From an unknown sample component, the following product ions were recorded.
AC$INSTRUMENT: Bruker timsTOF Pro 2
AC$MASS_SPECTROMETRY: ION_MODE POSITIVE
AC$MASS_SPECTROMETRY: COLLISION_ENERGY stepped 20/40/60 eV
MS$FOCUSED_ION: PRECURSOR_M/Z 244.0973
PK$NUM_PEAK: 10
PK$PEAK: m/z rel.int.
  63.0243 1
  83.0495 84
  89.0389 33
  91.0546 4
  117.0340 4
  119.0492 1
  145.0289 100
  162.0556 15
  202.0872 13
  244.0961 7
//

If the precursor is [M+H-NH3]+, then M = 244.0973 + 16.0193 = 260.1166 Da.
Candidate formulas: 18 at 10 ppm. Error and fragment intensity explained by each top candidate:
C6H18ClFN6O2 +0.7 ppm, 60%
C14H16N2O3 +1.8 ppm, 100%
C8H17N6O2P +5.8 ppm, 100%
C7H13FN8O2 +7.8 ppm, 100%
Candidate C14H16N2O3 preferred (+1.8 ppm, RDBE 8); candidates such as C8H17N6O2P achieve the same coverage only with more heteroatom kinds.
Here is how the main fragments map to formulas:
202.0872 C12H12NO2+, loss of C2H2O
162.0556 C9H8NO2+, loss of C5H6O
145.0289 C9H5O2+, loss of C5H9NO
89.0389 C7H5+, loss of C7H9NO3
83.0495 C5H7O+, loss of C9H7NO2
The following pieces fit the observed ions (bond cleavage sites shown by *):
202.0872 *C(C)(C)NC(=O)c1coc2ccccc12
162.0556 *NC(=O)c1coc2ccccc12
145.0289 *C(=O)c1coc2ccccc12
83.0495 *C(=O)CC(*)(C)C
Structure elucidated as C(C)(C)(CC(N)=O)NC(=O)c1coc2ccccc12; its formula is C14H16N2O3.
